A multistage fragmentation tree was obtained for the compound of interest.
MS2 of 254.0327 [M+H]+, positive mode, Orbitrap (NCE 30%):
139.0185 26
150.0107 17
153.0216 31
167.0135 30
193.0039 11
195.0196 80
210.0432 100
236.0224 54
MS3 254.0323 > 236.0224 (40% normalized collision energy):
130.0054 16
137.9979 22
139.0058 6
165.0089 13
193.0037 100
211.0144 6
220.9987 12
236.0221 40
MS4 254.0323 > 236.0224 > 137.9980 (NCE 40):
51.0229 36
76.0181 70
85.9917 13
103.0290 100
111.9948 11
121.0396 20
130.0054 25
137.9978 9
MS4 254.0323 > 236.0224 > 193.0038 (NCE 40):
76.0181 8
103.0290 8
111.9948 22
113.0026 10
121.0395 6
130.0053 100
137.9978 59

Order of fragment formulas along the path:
C10H9ClN3O3+ -(H2O)-> C10H7ClN3O2+ -(C2H3O)-> C8H4ClN3O+
Formula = C10H8ClN3O3
Smiles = COc1cc(C(=O)O)n(-c2ncccc2Cl)n1
Name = 1-(3-chloropyridin-2-yl)-3-methoxy-1H-pyrazole-5-carboxylic acid
